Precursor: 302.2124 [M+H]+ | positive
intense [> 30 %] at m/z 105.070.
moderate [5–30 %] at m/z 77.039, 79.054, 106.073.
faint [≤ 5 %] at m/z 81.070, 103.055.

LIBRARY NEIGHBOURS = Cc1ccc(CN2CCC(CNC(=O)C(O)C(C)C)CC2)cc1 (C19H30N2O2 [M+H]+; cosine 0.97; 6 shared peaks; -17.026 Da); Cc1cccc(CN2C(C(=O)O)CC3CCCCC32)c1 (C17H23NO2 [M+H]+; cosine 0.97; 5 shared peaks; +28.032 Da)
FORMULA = C19H27NO2
PRECURSOR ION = C19H28NO2+
DIAGNOSTIC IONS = 77.039 = phenyl
SMILES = Cc1cccc(C2(C(=O)NC3CCC(CO)C3)CCCC2)c1
INSTRUMENT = Bruker timsTOF Pro 2
COLLISION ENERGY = 60 eV
CCS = 173.8
